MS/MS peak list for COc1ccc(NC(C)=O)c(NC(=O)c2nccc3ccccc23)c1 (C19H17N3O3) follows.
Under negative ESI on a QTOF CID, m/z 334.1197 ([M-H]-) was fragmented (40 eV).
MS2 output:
Big peaks, above 30% of base peak at m/z 148.0280, 149.0351, 259.0762, 277.0867.
Mid-size peaks, 5-30% at m/z 121.0410, 163.0523 [C8H7N2O2-], 222.0793, 233.0719 [C15H9N2O-], 249.0670, 249.0915, 250.0731.
Small peaks, below 5% at m/z 134.0237, 261.0677 [C16H9N2O2-], 292.1084 [C17H14N3O2-].
